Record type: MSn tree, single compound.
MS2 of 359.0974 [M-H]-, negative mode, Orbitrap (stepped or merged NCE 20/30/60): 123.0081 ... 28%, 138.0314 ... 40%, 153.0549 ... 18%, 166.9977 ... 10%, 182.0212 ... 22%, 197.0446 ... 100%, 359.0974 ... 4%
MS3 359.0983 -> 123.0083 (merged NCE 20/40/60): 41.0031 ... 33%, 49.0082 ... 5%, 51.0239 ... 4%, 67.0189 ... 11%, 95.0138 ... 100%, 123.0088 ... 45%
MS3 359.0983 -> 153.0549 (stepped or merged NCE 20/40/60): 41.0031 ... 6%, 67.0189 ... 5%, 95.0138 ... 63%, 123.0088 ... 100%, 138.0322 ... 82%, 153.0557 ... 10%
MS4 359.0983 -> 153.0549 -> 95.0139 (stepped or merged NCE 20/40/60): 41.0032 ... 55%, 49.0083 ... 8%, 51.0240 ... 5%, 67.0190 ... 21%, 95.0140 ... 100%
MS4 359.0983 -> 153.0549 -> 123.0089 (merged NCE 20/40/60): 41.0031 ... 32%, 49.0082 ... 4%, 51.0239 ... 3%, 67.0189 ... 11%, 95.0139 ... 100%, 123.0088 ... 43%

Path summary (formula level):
C15H19O10- -(C9H16O7)-> C6H3O3-
C15H19O10- -(C7H10O7)-> C8H9O3- -(C3H6O)-> C5H3O2-
C15H19O10- -(C7H10O7)-> C8H9O3- -(C2H6)-> C6H3O3-
Give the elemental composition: C15H20O10
How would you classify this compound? Tannins
Annotation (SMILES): C(=O)(O)c1cc(OC)c(OC2OC(CO)C(O)C(O)C2O)c(OC)c1
Name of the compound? Glucosyringic acid
